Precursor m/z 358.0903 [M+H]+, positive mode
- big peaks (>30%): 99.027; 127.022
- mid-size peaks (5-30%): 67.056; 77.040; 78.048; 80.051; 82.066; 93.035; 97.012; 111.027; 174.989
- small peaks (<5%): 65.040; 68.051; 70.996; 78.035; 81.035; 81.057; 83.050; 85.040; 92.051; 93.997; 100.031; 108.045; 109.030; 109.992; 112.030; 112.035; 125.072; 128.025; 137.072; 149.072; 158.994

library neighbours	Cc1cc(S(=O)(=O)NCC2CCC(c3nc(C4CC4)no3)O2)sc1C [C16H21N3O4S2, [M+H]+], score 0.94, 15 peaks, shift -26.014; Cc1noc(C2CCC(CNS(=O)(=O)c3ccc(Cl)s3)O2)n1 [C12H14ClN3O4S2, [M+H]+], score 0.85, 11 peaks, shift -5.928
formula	C14H19N3O4S2
smiles	Cc1noc(C2CCC(CNS(=O)(=O)c3cc(C)c(C)s3)O2)n1
instrument	Bruker timsTOF Pro 2
collision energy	60 eV
ccs	177.8
